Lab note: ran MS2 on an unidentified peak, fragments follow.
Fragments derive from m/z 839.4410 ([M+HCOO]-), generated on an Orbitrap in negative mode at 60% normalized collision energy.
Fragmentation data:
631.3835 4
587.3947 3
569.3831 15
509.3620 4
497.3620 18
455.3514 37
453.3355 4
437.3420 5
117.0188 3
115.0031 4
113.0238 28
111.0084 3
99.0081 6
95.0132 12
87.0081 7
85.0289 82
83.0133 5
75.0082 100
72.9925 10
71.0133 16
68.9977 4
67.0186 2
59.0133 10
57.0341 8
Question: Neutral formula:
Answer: C42H66O14
Question: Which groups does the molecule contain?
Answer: carboxylic acid, ester, alcohol, glycoside
Question: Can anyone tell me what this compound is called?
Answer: Wedelin
Question: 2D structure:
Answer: CC1(C)CCC2(C(=O)OC3OC(CO)C(O)C(O)C3O)CCC3(C)C(=CCC4C5(C)CCC(OC6OC(C(=O)O)C(O)C(O)C6O)C(C)(C)C5CCC43C)C2C1
Question: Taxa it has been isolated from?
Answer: Panax japonicus, Chenopodium quinoa and others
